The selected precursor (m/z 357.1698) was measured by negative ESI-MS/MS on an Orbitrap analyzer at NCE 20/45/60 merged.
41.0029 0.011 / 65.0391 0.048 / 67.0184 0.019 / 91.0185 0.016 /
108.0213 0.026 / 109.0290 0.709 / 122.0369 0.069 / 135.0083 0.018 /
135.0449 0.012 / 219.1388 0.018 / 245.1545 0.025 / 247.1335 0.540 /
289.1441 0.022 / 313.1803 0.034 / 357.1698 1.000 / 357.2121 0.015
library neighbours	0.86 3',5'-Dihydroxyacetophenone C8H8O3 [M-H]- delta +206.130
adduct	[M-H]-
candidate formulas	C15H27N4O4P (+0.2 ppm), C21H26O5 (-2.6 ppm), C17H27F5S (+4.8 ppm); 30 CHNOPSFCl formulas within 5 ppm
formula	C21H26O5
precursor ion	C21H25O5-
fragments	247.1335 C15H19O3-; 122.0369 C7H6O2-; 109.0290 C6H5O2-
np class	Polyketides; Aromatic polyketides
smiles	c1cc(O)c(O)cc1CCCCCCCCC(=O)c1c(O)cccc1O
name	Malabaricone C
